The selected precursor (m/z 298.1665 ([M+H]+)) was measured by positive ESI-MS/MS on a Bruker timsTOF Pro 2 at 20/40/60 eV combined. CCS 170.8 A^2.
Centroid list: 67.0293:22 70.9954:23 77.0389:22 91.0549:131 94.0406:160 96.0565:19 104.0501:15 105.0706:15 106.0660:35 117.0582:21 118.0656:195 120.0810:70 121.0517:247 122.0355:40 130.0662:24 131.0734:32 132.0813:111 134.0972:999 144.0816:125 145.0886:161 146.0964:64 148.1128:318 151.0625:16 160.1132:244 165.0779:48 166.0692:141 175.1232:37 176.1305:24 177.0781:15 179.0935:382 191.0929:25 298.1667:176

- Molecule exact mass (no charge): 297.1590
- Ion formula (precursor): C16H20N5O+
- Annotate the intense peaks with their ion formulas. 179.0935 C8H11N4O+; 160.1132 C11H14N+; 148.1128 C10H14N+; 134.0972 C9H12N+; 121.0517 C5H5N4+
- m/z 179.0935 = C8H11N4O+
- The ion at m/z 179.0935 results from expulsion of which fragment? C8H9N
- Which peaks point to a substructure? 91.0549 = benzyl/tropylium
- Elemental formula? C16H19N5O
- Rings/DBs: 10
- Annotated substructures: amide, aniline nitrogen, benzene ring
- Compound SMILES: CC1CN(C)c2ccccc2CN1C(=O)c1nccnc1N
- What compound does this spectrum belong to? 3-(1,3-dimethyl-2,3,4,5-tetrahydro-1H-1,4-benzodiazepine-4-carbonyl)pyrazin-2-amine
